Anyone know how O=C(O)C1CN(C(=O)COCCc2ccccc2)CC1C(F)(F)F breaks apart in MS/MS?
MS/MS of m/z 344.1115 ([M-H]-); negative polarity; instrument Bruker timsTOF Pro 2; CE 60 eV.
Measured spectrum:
69.0136 8
74.0239 31
86.0238 100
90.0339 19
94.0306 11
106.0295 15
108.0444 61
134.0245 15
135.0307 13
136.0381 9
138.0367 18
CCS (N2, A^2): 185.0
